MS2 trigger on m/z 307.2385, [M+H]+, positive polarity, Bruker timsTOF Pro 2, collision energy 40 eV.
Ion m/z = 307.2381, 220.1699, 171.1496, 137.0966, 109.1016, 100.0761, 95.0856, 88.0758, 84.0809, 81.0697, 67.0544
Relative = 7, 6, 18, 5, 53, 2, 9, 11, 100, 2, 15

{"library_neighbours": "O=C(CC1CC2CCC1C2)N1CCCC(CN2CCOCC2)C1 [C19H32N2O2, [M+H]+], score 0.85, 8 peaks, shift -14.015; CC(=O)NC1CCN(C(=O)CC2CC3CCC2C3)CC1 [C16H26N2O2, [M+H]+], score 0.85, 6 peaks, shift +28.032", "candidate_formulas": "C18H30N2O2 (+1.6 ppm), C15H31FN2O3 (-2.1 ppm), C13H31ClN6 (+4.4 ppm), C11H27FN8O (+6.7 ppm), C16H29F3N2 (+9.6 ppm); 9 CHNOPSFCl formulas within 10 ppm", "formula": "C18H30N2O2", "precursor_ion": "C18H31N2O2+", "fragments": "171.1496 C9H19N2O+; 109.1016 C8H13+; 88.0758 C4H10NO+; 84.0809 C5H10N+; 67.0544 C5H7+", "diagnostic_ions": "84.0809 = tetrahydropyridinium (piperidine type)", "rdbe": "5", "name": "2-{bicyclo[2.2.1]heptan-2-yl}-1-[4-(morpholin-4-yl)piperidin-1-yl]ethan-1-one", "smiles": "O=C(CC1CC2CCC1C2)N1CCC(N2CCOCC2)CC1"}
